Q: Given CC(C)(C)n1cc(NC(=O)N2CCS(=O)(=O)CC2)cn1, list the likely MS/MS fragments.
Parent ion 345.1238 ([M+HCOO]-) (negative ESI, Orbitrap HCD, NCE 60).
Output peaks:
strong (>30%): 63.962 [O2S-]
medium (5-30%): 41.998 [CNO-] 44.998 64.970 [HO2S-] 81.033 [C3H3N3-] 108.020 [C4H2N3O-] 134.028 [C4H8NO2S-]
weak (<5%): 138.103 [C7H12N3-]
